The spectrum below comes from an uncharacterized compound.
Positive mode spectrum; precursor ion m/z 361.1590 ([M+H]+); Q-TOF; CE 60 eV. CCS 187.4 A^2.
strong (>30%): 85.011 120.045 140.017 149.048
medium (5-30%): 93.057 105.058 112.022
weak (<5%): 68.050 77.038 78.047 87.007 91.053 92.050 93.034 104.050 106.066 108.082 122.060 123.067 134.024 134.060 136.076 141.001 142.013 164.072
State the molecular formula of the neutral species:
C19H24N2O3S
Proposed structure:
COc1ccccc1N(C)C(=O)c1sc(NC(=O)C(C)(C)C)cc1C
